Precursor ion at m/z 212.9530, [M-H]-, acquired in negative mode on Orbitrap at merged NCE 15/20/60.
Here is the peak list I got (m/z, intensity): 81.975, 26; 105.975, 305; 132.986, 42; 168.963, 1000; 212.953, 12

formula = C7H3ClN2O2S
smiles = n1cnc(Cl)c2cc(C(=O)O)sc12
name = 4-CHLOROTHIENO[2,3-D]PYRIMIDINE-6-CARBOXYLIC ACID
